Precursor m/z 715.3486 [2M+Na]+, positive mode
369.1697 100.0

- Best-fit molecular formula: C21H22N4O
- Instrument: Bruker timsTOF Pro 2
- Energy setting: 60 eV
- CCS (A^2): 292.1
